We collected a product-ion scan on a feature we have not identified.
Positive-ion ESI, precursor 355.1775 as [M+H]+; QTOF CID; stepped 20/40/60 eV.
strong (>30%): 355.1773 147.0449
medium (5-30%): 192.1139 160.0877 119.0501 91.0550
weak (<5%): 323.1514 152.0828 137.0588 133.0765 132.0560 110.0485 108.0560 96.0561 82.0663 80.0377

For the [M+H]+ case the neutral comes to 355.1775 - 1.0073 = 354.1702 Da.
Within 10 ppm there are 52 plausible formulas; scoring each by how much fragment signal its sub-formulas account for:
C16H23FN4O4 -0.3 ppm, 100%
C12H22N10OS +1.0 ppm, 100%
C17H27N2O4P -1.8 ppm, 100%
C19H22N4O3 +2.9 ppm, 100%
Equal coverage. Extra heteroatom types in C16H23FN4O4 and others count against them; C19H22N4O3 stands (+2.9 ppm, RDBE 11).
Fragment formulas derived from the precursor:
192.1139 C10H14N3O+, loss of C9H9NO2
160.0877 C9H10N3+, loss of C10H13NO3
152.0828 C7H10N3O+, loss of C12H13NO2
147.0449 C9H7O2+, loss of C10H16N4O
119.0501 C8H7O+, loss of C11H16N4O2
91.0550 C7H7+, loss of C12H16N4O3; benzyl/tropylium
Likely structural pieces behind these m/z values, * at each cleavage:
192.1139 *CC1CC(OC)CN1c1ccncn1
160.0877 *CC1CC(*)CN1c1ccncn1
152.0828 *C(CN(*)c1ccncn1)OC
147.0449 *C(=O)c1ccc2c(c1)COC2
We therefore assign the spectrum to COC1CC(CNC(=O)c2ccc3c(c2)COC3)N(c2ccncn2)C1, a compound of formula C19H22N4O3.
